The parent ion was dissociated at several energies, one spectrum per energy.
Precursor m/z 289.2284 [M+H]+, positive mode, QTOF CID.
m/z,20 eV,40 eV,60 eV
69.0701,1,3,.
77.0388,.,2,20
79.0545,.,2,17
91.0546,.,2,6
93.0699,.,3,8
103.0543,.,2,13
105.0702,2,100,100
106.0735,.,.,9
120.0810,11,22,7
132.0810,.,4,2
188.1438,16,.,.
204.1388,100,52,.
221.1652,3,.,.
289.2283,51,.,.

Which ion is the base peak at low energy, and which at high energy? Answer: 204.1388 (C13H18NO+) and 105.0702 (C8H9+), respectively.
{"fragments": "204.1388 C13H18NO+; 188.1438 C13H18N+; 120.0810 C8H10N+; 105.0702 C8H9+; 103.0543 C8H7+; 79.0545 C6H7+; 77.0388 C6H5+", "formula": "C18H28N2O", "smiles": "CC(NCc1ccccc1CN1CCC(O)CC1)C1CC1"}
